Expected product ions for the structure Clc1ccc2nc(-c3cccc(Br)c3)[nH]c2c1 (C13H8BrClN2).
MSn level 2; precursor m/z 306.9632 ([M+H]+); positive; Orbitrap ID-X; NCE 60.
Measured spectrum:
mz	int
90.0338	0.03
98.9996	0.09
126.0105	0.11
166.0653	0.03
192.0683	0.04
193.0761	0.15
227.0372	0.19
228.0449	1.00
271.9944	0.06
306.9635	0.10
